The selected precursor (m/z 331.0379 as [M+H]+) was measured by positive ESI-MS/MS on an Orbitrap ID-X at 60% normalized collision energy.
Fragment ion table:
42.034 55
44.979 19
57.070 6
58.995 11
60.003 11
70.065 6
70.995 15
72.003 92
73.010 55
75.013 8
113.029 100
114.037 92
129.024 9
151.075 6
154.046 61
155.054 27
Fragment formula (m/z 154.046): C8H6F2N+. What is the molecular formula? C13H12F2N2O2S2. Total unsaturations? 8. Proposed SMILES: Cc1nc(C)c(S(=O)(=O)N2CCc3c(F)cc(F)cc32)s1.
